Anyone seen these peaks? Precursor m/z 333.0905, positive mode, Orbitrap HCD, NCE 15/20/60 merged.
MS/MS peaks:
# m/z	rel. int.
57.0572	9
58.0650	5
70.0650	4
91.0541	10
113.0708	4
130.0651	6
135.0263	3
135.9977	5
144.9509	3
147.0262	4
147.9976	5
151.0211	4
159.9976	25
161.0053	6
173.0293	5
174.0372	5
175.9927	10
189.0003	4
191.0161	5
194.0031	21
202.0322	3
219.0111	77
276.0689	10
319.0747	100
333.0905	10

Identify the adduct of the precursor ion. [M+H]+
To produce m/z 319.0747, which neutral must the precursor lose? CH2
Based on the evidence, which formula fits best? C16H16N2O4S
Anyone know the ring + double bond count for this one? 10
Which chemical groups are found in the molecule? ester, amide, lactam, methoxy, benzene ring, piperazine, thiophene
What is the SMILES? COC(=O)c1cccc2sc(C(=O)N3CC(=O)NC(C)C3)cc12
